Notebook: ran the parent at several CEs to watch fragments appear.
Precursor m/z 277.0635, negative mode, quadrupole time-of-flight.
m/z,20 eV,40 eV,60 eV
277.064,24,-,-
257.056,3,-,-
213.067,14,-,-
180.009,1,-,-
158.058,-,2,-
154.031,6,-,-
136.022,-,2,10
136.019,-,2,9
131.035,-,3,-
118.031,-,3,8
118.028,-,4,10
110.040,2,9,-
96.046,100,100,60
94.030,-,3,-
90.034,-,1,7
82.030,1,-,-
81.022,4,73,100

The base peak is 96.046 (C5H6NO-) when the collision energy is low and 81.022 (C4H3NO-) when it is high.
adduct: [M-H]-
fragments: 213.067 C12H9N2O2-, 96.046 C5H6NO-, 81.022 C4H3NO-
formula: C13H11FN2O4
smiles: Cc1cc(CC(=O)Nc2cc(C(=O)O)ccc2F)no1
